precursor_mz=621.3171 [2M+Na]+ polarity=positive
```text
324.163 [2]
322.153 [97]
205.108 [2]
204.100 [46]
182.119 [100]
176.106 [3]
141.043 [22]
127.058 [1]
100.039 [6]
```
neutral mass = 299.1634
formula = C17H21N3O2
groups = amide; benzene ring; pyrrolidine
name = 1-(3,3-dimethylpyrrolidin-1-yl)-3-(3-phenyl-1,2,4-oxadiazol-5-yl)propan-1-one
smiles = CC1(C)CCN(C(=O)CCc2nc(-c3ccccc3)no2)C1
instrument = Bruker timsTOF Pro 2
collision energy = 60 eV
ccs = 242.7
